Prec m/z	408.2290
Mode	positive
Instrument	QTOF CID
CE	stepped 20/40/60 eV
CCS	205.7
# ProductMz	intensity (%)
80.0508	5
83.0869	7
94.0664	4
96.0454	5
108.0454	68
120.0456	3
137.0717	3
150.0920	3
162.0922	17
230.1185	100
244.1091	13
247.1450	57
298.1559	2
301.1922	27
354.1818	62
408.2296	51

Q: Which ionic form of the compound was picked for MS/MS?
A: [M+H]+
Q: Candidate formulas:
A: C11H28F3N9O4 (+0.2 ppm), C24H29N3O3 (+2.0 ppm), C23H34ClNO3 (-2.5 ppm), C20H33F3NO2P (+4.0 ppm), C14H33N9OS2 (-7.9 ppm); 63 CHNOPSFCl formulas within 10 ppm
Q: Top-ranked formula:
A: C24H29N3O3
Q: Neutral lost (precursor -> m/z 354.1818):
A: C4H6
Q: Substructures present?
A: amide; benzene ring; pyridine
Q: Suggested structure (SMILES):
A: C1CCCC(C(=O)Nc2cccc(C(=O)NCc3ccc(OCC4CC4)nc3)c2)C1
